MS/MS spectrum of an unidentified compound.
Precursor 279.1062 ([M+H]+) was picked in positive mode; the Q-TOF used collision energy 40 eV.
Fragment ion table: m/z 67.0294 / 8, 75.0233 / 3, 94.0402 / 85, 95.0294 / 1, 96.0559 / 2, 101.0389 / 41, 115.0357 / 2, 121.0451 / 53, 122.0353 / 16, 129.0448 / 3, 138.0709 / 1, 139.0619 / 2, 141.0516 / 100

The [M+H]+ assignment implies a neutral mass of 279.1062 - 1.0073 = 278.0989 Da.
Of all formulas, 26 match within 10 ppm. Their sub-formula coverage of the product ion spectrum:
C10H13F3N4O2 -0.5 ppm, 86%
C13H12F2N4O +3.6 ppm, 100%
C10H16F2N4OS -8.5 ppm, 86%
Looks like C13H12F2N4O is the answer: fragments fit, +3.6 ppm, RDBE 9.
Consistent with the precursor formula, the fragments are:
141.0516 C8H7F2+, loss of C5H6N4O
122.0353 C5H4N3O+, loss of C8H9F2N
121.0451 C8H6F+, loss of C5H7FN4O
101.0389 C8H5+, loss of C5H8F2N4O
94.0402 C4H4N3+, loss of C9H9F2NO
75.0233 C6H3+, loss of C7H10F2N4O
Explained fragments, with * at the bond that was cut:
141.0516 *C(C)c1ccc(F)cc1F
122.0353 *C(=O)c1nccnc1N
94.0402 *c1nccnc1N
Structure: C(=O)(NC(C)c1ccc(F)cc1F)c1nccnc1N (C13H12F2N4O).
